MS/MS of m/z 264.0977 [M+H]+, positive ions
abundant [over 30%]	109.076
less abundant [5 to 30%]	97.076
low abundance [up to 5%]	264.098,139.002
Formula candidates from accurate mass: C12H13N3O4 (-0.7 ppm), C7H14ClN7O2 (+2.6 ppm), C7H16F3N3O2S (-4.2 ppm), C7H13F4N3O3 (+4.3 ppm); 9 CHNOPSFCl formulas within 5 ppm
Deduce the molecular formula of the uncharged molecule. C12H13N3O4
Which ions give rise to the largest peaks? 139.002 C6H3O4+; 109.076 C6H9N2+; 97.076 C5H9N2+
Predicted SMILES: Cc1c(CNC(=O)c2ccc(C(=O)O)o2)cnn1C
Instrument: Orbitrap ID-X
Which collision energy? 30% (normalized)
